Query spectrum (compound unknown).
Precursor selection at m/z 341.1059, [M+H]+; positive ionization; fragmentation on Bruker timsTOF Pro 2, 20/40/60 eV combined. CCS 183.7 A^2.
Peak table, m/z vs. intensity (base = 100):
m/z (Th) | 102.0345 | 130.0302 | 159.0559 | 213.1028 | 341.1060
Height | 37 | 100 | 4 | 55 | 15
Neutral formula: C19H17ClN2O2
Annotated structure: N#Cc1cccc(C(=O)N2CCC(Oc3ccccc3Cl)CC2)c1
